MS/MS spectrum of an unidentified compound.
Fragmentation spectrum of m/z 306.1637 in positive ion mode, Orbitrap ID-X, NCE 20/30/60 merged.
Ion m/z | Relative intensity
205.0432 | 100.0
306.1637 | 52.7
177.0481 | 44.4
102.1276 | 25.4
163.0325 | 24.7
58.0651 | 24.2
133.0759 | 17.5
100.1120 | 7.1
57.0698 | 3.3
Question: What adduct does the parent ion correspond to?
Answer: [M+H]+
Question: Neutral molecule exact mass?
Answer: 305.1562
Question: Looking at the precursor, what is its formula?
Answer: C16H24N3OS+
Question: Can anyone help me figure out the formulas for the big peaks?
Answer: 205.0432 C10H9N2OS+; 177.0481 C9H9N2S+; 163.0325 C8H7N2S+; 102.1276 C6H16N+; 58.0651 C3H8N+
Question: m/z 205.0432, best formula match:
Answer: C10H9N2OS+
Question: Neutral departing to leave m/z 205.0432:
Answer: C6H15N
Question: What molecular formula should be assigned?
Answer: C16H23N3OS
Question: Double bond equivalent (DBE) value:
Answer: 7
Question: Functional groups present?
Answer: amide; thioether; benzene ring; imidazole
Question: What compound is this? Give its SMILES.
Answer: Cc1ccc2nc(SCC(=O)N(C(C)C)C(C)C)[nH]c2c1
